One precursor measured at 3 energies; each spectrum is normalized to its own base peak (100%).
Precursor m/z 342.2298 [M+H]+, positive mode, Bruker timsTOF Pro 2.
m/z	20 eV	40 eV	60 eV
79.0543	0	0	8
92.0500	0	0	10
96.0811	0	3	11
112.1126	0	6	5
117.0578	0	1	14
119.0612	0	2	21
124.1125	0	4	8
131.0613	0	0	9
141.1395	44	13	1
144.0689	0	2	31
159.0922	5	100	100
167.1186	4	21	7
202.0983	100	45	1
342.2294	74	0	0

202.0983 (C11H12N3O+) rules the low-energy spectrum, and 159.0922 (C10H11N2+) rules the high-energy one.
1. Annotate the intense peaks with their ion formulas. 202.0983 C11H12N3O+, 167.1186 C9H15N2O+, 159.0922 C10H11N2+, 144.0689 C9H8N2+, 141.1395 C8H17N2+, 119.0612 C7H7N2+, 117.0578 C8H7N+, 96.0811 C6H10N+
2. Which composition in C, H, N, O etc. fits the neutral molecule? C19H27N5O
3. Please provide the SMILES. CN1CCC2(CCN(C(=O)NCCc3nn(C)c4ccccc34)C2)C1
4. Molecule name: 7-methyl-N-[2-(1-methyl-1H-indazol-3-yl)ethyl]-2,7-diazaspiro[4.4]nonane-2-carboxamide
